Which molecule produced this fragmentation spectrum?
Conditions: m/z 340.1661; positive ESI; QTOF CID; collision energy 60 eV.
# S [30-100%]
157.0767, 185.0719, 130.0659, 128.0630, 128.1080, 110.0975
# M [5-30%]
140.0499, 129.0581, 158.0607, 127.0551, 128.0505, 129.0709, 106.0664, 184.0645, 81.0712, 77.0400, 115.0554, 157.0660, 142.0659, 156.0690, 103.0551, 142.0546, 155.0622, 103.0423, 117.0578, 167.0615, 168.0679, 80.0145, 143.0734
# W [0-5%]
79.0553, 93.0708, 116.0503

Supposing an [M+H]+ ion, M works out to 340.1661 - 1.0073 = 339.1588 Da.
Within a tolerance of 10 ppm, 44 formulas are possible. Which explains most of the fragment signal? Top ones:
C12H21N9OS -0.5 ppm, 97%
C19H21N3O3 +1.6 ppm, 98%
C13H22N7O2P +4.6 ppm, 98%
C12H18FN9O2 +6.1 ppm, 98%
C17H20F3N3O +8.8 ppm, 98%
Rather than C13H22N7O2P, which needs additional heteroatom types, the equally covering C19H21N3O3 is selected (+1.6 ppm, RDBE 11).
Annotated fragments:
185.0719 C11H9N2O+, loss of C8H13NO2
184.0645 C11H8N2O+, loss of C8H14NO2
157.0767 C10H9N2+, loss of C9H13NO3
130.0659 C9H8N+, loss of C10H14N2O3
128.1080 C7H14NO+, loss of C12H8N2O2
110.0975 C7H12N+, loss of C12H10N2O3
106.0664 C7H8N+, loss of C12H14N2O3
81.0712 C6H9+, loss of C13H13N3O3
77.0400 C6H5+, loss of C13H17N3O3; phenyl
Fragment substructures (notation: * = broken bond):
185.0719 *Cn1nc(-c2ccccc2)ccc1=O
184.0645 *Cn1nc(-c2ccccc2)ccc1=O
128.1080 *N1CC2CCC(O)C2C1
110.0975 *C1CCC2CN(*)CC12
Note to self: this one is N1(C(=O)Cn2nc(-c3ccccc3)ccc2=O)CC2CCC(O)C2C1, C19H21N3O3.
